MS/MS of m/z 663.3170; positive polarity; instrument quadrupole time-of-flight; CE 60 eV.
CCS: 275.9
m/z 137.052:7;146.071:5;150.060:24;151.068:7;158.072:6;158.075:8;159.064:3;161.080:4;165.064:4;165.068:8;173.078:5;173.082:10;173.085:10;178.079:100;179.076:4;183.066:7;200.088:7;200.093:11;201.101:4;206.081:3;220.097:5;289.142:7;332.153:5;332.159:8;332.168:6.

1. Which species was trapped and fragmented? [2M+H]+
2. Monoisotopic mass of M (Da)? 331.1557
3. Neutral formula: C15H18FN7O
4. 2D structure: n1c(CNc2ccc(F)c(-n3nnnc3C)c2)noc1CC(C)C
